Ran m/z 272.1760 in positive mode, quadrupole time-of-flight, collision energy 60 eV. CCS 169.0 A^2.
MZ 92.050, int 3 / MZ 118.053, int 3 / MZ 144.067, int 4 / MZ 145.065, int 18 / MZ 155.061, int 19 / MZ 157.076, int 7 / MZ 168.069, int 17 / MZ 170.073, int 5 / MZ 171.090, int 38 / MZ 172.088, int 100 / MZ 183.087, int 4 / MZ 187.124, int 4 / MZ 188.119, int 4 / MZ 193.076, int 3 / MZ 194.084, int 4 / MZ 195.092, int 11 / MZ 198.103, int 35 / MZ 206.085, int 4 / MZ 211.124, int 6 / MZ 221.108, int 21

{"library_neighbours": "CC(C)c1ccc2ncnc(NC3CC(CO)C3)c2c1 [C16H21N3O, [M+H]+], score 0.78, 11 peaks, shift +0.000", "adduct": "[M+H]+", "neutral_mass": "271.1685", "formula": "C16H21N3O", "precursor_ion": "C16H22N3O+", "smiles": "CC(C)c1ccc2ncnc(NC3CC(C)(O)C3)c2c1", "name": "(1s,3r)-1-methyl-3-{[6-(propan-2-yl)quinazolin-4-yl]amino}cyclobutan-1-ol"}
